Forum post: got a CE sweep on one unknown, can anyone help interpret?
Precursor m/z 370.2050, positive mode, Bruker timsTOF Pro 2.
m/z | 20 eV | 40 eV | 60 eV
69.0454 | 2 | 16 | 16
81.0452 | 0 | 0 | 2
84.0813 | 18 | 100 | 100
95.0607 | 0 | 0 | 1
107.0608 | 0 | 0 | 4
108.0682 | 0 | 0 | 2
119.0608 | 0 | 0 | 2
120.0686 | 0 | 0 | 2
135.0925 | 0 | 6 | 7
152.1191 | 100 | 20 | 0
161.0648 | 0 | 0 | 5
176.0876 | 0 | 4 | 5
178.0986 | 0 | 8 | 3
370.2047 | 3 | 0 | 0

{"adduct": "[M+H]+", "fragments": "84.0813 C5H10N+, 69.0454 C3H5N2+", "formula": "C20H24FN5O", "smiles": "Cn1cc(CCNC(=O)N2CCCCC2c2ncc[nH]2)c2ccc(F)cc21"}
